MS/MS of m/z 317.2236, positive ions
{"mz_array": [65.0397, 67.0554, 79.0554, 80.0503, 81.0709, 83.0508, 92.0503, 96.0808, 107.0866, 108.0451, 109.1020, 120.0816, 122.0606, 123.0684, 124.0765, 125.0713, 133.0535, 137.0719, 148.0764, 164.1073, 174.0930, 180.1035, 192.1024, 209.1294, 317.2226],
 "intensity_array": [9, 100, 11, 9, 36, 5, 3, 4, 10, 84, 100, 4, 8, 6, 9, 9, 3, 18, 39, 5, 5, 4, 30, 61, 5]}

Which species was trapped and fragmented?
[M+H]+
Neutral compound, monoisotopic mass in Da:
316.2151
What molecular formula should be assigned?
C19H28N2O2
Peak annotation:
209.1294 C11H17N2O2+, 192.1024 C11H14NO2+, 148.0764 C9H10NO+, 137.0719 C7H9N2O+, 109.1020 C8H13+, 108.0451 C6H6NO+, 81.0709 C6H9+, 67.0554 C5H7+
In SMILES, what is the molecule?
c1cc(CNC2CC3CCCCC32)c(OCC2CCOC2)cn1
MS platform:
Bruker timsTOF Pro 2
CE:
40 eV
